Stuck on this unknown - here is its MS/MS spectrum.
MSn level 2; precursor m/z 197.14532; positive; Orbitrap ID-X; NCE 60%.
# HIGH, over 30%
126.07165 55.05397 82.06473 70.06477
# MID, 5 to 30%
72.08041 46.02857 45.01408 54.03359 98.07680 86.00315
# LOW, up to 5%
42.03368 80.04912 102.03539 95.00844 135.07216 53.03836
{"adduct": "[M+H-H2O]+", "formula": "C9H19BN2O3", "class": "Amino acids, peptides, and analogues", "smiles": "CC(C)C(N)C(=O)N1CCCC1B(O)O", "name": "Talabostat"}
